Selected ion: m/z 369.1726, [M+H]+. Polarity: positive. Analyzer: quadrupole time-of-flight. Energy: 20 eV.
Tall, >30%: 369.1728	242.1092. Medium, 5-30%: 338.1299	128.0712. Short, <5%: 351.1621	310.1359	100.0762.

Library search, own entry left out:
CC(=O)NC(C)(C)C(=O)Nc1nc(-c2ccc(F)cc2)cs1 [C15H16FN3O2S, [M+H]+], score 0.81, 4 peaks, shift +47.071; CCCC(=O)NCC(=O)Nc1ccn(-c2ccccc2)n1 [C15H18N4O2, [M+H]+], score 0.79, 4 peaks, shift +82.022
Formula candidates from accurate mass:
C20H21FN4O2 (+1.3 ppm), C12H28N6O3S2 (-3.0 ppm), C10H24F4N6O2S (+9.7 ppm); 73 CHNOPSFCl formulas within 10 ppm
Formula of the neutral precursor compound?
C20H21FN4O2
What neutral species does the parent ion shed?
CH5N (methylamine) to 338.1299
Structural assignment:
CNC(=O)CCCC(=O)Nc1ccc2[nH]c(Cc3ccc(F)cc3)nc2c1
